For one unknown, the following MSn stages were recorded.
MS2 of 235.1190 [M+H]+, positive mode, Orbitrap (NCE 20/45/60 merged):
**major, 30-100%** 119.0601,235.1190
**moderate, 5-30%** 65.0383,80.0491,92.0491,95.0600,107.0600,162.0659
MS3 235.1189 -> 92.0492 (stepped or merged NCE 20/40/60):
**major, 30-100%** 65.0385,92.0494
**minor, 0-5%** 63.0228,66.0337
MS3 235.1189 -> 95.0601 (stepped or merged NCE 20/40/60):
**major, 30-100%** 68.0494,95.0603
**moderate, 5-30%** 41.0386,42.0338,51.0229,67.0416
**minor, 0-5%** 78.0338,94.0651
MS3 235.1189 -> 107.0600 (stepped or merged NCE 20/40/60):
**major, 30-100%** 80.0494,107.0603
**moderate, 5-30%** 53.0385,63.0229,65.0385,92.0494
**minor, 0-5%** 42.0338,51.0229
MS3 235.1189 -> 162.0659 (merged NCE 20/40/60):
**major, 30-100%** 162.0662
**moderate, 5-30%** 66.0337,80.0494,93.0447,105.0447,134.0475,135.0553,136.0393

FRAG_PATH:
C11H15N4O2+ -(C6H8N2O2)-> C5H7N2+
C11H15N4O2+ -(C5H8N2O2)-> C6H7N2+
Q: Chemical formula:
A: C11H14N4O2
Q: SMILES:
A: CCc1nccn1-c1c(C(=O)O)c(C)nn1C
